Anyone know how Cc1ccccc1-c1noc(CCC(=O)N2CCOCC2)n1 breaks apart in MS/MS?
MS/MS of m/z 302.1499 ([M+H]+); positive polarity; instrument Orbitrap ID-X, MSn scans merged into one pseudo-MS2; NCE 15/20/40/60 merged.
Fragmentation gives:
m/z:
42.034,55.018,70.029,86.060,88.076,114.055,114.091,142.086,170.081,224.127,302.150
Relative intensity:
10.1,4.0,35.8,2.1,5.5,22.8,3.6,31.9,100.0,2.2,4.2
assignment:
C2H4N+,C3H3O+,C3H4NO+,C4H8NO+,C4H10NO+,C5H8NO2+,C6H12NO+,C7H12NO2+,-,-,C16H20N3O3+
